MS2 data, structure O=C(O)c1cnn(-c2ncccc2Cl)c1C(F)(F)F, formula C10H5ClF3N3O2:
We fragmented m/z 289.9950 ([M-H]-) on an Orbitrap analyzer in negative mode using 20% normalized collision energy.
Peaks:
170.0155   2, 205.9919   27, 225.9982   6, 246.0043   100
